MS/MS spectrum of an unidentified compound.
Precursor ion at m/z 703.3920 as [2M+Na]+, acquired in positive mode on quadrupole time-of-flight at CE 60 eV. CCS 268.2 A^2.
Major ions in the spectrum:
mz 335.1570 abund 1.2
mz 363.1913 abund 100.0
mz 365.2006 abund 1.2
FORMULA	C18H24N6O
SMILES	CN(C)c1ccc(C2CCCN2C(=O)c2cnn(C3CCC3)c2)nn1
